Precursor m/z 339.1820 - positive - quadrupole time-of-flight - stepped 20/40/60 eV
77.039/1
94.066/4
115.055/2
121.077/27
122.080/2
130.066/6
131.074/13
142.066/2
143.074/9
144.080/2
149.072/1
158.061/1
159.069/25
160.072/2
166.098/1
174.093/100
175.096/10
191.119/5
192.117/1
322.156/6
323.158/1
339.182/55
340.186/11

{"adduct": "[M+H]+", "formula": "C19H22N4O2", "fragments": "174.093 C11H12NO+; 143.074 C10H9N+; 131.074 C9H9N+; 130.066 C9H8N+; 121.077 C7H9N2+", "diagnostic_ions": "130.066 = indolylmethyl (quinolinium)", "rdbe": "11", "groups": "amide, methoxy, benzene ring, indole, pyrazole", "name": "N-[2-(5-methoxy-1H-indol-3-yl)ethyl]-4,5,6,7-tetrahydro-1H-indazole-6-carboxamide", "smiles": "COc1ccc2[nH]cc(CCNC(=O)C3CCc4cn[nH]c4C3)c2c1"}
